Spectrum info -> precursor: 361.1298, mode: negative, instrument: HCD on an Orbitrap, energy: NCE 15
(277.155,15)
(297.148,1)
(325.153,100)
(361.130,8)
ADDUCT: [M+Cl]-
CANDIDATE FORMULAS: C15H18N8O (+0.1 ppm), C17H21F3N2O (-0.6 ppm), C7H19F5N8O (+0.6 ppm), C12H19FN8O2 (-3.4 ppm), C13H23N6O2P (-4.9 ppm); 20 CHNOPSFCl formulas within 5 ppm
FORMULA: C15H18N8O
FRAGMENTS: 325.153 C15H17N8O-
SMILES: CN1CC(NC(=O)c2ccn3nnnc3c2)C(c2cncn2C)C1
